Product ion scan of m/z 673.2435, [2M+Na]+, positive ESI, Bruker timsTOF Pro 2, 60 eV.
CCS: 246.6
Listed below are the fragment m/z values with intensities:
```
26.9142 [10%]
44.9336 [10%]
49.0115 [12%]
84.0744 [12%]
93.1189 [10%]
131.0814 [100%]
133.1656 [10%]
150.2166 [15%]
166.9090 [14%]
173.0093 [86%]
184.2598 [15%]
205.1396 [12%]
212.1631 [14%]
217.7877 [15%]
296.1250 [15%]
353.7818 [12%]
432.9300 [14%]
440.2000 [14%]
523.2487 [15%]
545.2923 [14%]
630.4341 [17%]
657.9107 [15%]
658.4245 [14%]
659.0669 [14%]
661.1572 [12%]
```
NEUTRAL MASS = 325.1260
FORMULA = C15H20FN3O2S
RDBE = 7
SMILES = CCCN(Cc1cnn(C)c1)S(=O)(=O)c1cc(C)cc(F)c1
NAME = 3-fluoro-5-methyl-N-[(1-methyl-1H-pyrazol-4-yl)methyl]-N-propylbenzene-1-sulfonamide
